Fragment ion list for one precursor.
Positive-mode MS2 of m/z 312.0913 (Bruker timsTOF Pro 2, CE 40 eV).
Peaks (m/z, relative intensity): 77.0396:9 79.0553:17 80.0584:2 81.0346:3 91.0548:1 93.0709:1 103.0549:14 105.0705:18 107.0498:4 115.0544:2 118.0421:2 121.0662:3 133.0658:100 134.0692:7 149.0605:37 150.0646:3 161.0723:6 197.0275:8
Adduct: [M+H]+
Formula: C14H17NO5S
Smiles: CC1Cc2cc(S(=O)(=O)NC3CC(C(=O)O)C3)ccc2O1
